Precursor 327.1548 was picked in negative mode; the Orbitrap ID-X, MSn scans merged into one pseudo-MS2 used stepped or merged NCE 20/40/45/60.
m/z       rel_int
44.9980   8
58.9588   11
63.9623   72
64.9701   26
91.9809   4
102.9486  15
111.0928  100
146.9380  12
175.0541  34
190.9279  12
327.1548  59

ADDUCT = [M-H]-
FORMULA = C16H25FN2O2S
PRECURSOR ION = C16H24FN2O2S-
GROUPS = tertiary amine, sulfonamide, benzene ring, piperidine, aryl fluoride
SMILES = CC(C)N1CCC(CNS(=O)(=O)Cc2ccc(F)cc2)CC1
